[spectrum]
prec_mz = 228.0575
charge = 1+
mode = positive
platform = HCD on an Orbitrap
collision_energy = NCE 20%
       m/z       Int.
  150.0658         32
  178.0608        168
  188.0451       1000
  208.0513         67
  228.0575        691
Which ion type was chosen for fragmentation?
[M+H]+
Formula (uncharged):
C9H7F2N3O2
The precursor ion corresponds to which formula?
C9H8F2N3O2+
For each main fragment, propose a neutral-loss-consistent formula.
208.0513 C9H7FN3O2+; 188.0451 C9H6N3O2+; 178.0608 C8H8N3O2+; 150.0658 C7H8N3O+
SMILES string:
Cn1ncc2nc(C(F)F)c(C(=O)O)cc21
